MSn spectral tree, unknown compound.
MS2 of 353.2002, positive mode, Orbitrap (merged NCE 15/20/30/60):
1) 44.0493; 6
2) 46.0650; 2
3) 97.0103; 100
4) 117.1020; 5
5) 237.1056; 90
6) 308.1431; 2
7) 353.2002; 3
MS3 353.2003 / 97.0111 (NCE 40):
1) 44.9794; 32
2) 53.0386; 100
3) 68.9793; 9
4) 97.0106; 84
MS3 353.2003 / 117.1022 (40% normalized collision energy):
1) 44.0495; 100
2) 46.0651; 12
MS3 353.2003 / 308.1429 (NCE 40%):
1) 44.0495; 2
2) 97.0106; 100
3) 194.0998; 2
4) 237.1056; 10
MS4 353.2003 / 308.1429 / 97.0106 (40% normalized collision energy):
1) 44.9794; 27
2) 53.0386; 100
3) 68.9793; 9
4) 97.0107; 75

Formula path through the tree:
C17H29N4O2S+, minus C12H24N4O2 gives C5H5S+
C17H29N4O2S+, minus C12H16N2OS gives C5H13N2O+
C17H29N4O2S+, minus C2H7N gives C15H22N3O2S+, minus C10H17N3O2 gives C5H5S+
adduct: [M+H]+
formula: C17H28N4O2S
smiles: CC(NC(=O)NCC1CCN(Cc2cccs2)CC1)C(=O)N(C)C
